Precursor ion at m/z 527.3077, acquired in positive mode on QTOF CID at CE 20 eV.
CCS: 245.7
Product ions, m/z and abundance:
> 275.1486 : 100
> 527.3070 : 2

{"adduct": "[2M+Na]+", "neutral_mass": "252.1586", "formula": "C12H20N4O2", "fragments": "275.1486 C12H20N4NaO2+"}
